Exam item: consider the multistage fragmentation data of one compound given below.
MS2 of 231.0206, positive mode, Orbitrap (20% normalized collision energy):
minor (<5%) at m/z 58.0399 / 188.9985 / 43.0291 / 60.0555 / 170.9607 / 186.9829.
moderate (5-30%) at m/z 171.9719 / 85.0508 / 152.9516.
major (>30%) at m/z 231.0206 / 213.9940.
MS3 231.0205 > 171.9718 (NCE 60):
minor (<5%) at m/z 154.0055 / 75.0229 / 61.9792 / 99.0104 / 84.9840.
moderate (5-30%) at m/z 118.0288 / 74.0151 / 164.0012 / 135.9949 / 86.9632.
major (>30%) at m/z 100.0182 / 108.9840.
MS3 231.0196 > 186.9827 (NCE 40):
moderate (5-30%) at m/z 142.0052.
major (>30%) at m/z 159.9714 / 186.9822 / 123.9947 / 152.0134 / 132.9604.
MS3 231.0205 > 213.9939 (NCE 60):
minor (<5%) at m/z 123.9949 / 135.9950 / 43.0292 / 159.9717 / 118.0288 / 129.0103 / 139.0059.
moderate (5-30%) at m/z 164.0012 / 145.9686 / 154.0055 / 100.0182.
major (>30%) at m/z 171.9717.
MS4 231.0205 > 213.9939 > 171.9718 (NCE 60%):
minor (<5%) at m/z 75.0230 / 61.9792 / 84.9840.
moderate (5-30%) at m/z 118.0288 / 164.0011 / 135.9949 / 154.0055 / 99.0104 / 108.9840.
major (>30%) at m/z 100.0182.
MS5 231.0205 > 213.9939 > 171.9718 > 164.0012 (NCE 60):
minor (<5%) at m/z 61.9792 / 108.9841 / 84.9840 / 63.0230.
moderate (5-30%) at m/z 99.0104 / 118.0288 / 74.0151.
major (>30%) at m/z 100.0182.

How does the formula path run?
C8H9Cl2N4+ -(CH5N3)-> C7H4Cl2N+
C8H9Cl2N4+ -(CH4N2)-> C7H5Cl2N2+
C8H9Cl2N4+ -(H3N)-> C8H6Cl2N3+ -(CH2N2)-> C7H4Cl2N+
Which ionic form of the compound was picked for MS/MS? [M+H]+
Predicted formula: C8H8Cl2N4
What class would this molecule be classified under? Benzenoids > Benzene and substituted derivatives > Halobenzenes
Proposed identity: guanabenz
Translate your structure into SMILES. NC(N)=NN=Cc1c(Cl)cccc1Cl
